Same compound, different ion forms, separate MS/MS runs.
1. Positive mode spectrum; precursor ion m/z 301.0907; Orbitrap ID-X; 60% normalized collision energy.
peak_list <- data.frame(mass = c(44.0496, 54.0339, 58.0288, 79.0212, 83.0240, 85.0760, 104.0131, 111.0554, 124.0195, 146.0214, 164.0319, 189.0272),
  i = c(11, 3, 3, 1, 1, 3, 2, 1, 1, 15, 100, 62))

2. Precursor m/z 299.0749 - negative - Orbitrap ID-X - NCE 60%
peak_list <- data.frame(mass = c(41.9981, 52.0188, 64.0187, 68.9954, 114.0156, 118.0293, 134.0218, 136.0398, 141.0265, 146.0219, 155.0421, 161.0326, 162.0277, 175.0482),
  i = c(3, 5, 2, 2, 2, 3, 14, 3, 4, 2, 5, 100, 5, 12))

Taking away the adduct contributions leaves 300.0834 from 301.0907 as [M+H]+; 300.0822 from 299.0749 as [M-H]-.
Question: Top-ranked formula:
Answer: C12H11F3N4O2
Question: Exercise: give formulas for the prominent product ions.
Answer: from the [M+H]+ precursor, 189.0272 C7H4F3N2O+; 146.0214 C6H3F3N+; 58.0288 C2H4NO+; 44.0496 C2H6N+
Question: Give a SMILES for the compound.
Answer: CN(CCC#N)C(=O)C(=O)Nc1cc(C(F)(F)F)ccn1
